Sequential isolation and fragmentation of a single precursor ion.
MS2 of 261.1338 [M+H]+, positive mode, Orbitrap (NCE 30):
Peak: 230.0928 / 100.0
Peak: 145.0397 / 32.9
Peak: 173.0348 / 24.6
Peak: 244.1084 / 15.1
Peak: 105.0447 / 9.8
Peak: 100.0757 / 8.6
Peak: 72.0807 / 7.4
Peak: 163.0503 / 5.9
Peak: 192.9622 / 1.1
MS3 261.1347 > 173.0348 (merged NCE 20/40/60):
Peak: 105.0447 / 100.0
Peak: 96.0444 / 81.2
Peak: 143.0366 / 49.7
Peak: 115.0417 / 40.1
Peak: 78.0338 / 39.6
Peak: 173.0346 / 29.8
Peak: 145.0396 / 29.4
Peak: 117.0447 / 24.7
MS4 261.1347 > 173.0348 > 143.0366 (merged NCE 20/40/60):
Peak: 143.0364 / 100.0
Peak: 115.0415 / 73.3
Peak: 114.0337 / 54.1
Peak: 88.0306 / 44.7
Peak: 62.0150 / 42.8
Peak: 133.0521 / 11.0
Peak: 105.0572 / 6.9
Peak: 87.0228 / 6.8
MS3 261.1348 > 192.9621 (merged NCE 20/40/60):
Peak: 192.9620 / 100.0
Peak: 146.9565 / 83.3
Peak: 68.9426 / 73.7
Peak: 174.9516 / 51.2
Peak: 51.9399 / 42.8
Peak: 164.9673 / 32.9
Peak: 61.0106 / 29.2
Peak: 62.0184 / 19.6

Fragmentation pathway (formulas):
C13H17N4O2+ -(C4H12N2)-> C9H5N2O2+ -(NO)-> C9H5NO+
{"formula": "C13H16N4O2", "smiles": "CNC(C)CNC(=O)c1cc(-c2ccccn2)no1"}
